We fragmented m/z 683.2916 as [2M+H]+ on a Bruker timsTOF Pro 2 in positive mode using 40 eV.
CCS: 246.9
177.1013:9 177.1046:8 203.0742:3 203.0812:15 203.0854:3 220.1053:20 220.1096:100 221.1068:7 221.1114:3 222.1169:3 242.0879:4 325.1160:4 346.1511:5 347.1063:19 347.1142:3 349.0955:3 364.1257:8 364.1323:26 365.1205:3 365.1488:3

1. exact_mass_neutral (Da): 341.1409
2. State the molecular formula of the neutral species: C15H23N3O4S
3. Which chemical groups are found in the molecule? amide; imide; sulfone; aniline nitrogen; urea; benzene ring
4. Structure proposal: CC(Nc1ccc(CS(=O)(=O)C(C)(C)C)cc1)C(=O)NC(N)=O
